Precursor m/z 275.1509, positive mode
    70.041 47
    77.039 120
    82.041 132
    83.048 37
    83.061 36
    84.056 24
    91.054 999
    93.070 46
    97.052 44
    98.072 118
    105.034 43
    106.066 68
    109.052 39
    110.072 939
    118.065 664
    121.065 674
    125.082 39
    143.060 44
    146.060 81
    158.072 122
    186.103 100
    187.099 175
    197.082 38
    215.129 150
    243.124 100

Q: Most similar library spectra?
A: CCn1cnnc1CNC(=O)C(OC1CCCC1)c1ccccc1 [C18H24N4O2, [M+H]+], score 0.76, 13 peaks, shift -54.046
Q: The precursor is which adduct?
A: [M+H]+
Q: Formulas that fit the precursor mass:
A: C9H21F3N4S (-1.0 ppm), C14H18N4O2 (+2.4 ppm), C9H19ClN8 (+5.5 ppm); 13 CHNOPSFCl formulas within 10 ppm
Q: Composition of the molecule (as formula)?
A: C14H18N4O2
Q: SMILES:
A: CCn1cnnc1CNC(=O)C(OC)c1ccccc1
Q: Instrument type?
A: Bruker timsTOF Pro 2
Q: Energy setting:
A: 40 eV
Q: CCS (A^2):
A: 229.9
